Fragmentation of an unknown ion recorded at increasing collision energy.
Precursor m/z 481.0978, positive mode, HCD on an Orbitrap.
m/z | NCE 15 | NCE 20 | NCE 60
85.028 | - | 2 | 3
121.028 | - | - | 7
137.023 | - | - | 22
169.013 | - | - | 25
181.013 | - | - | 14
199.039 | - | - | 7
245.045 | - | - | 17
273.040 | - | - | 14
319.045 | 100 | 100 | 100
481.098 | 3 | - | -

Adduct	[M+H]+
Fragments	319.045 C15H11O8+, 273.040 C14H9O6+, 181.013 C8H5O5+
Formula	C21H20O13
Class	Phenylpropanoids and polyketides > Flavonoids > Flavonoid glycosides
Np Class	Shikimates and Phenylpropanoids; Flavonoids
Name	Quercetagitrin
Smiles	c12c(O)c(O)c(OC3OC(CO)C(O)C(O)C3O)cc1oc(-c1ccc(O)c(O)c1)c(O)c2=O
Main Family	Asteraceae
